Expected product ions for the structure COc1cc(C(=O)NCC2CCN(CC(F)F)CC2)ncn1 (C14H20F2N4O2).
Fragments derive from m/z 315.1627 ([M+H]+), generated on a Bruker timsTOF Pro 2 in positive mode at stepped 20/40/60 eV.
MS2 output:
[
• 315.165; 1000 C14H21F2N4O2+
• 162.110; 729 C8H14F2N+
• 108.063; 89 C4H8F2N+
• 94.047; 55 C3H6F2N+
• 166.062; 54 C7H8N3O2+
• 234.125; 45 C12H16N3O2+
• 109.040; 41 C5H5N2O+
• 120.063; 37 C5H8F2N+
• 137.036; 33 C6H5N2O2+
• 134.079; 33 C6H10F2N+
• 160.094; 25 C8H12F2N+
• 92.031; 20 C3H4F2N+
]
Collision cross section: 170.6
